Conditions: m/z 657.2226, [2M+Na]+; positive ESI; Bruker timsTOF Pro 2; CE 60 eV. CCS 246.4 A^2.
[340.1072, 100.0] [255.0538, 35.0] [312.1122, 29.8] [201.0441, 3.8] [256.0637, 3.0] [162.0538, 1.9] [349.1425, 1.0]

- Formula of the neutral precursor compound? C16H16FN3O3
- Which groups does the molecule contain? amide; lactam; benzene ring; aryl fluoride
- SMILES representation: C1CCC(C(=O)Nc2nc(-c3ccccc3F)co2)N(C)C1=O
